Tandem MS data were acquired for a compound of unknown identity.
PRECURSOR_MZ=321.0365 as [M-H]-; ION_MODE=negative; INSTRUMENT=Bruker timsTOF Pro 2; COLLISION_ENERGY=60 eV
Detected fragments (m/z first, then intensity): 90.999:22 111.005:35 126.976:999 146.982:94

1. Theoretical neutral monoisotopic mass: 322.0433
2. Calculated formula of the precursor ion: C14H8ClF2N4O-
3. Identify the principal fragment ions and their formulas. 146.982 C6H2ClF2-; 126.976 C6HClF-; 111.005 C6HF2-
4. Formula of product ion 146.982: C6H2ClF2-
5. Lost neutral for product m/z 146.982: C8H6N4O
6. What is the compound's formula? C14H9ClF2N4O
7. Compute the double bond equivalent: 11
8. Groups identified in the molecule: benzene ring, pyridine, pyrazole, aryl fluoride, aryl chloride
9. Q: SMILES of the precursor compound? Cn1[nH]cc2c(=NC(=O)c3cc(F)c(Cl)cc3F)ccnc1-2
